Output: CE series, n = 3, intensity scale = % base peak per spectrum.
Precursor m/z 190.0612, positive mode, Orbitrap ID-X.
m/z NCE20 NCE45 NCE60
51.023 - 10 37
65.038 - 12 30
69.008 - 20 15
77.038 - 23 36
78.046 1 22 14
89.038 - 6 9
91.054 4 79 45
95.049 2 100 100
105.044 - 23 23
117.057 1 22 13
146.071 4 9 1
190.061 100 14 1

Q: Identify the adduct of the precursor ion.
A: [M+H]+
Q: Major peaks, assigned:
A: 78.046 C6H6+; 77.038 C6H5+
Q: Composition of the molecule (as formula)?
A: C9H7N3O2
Q: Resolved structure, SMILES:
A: O=C(O)c1cnnn1-c1ccccc1
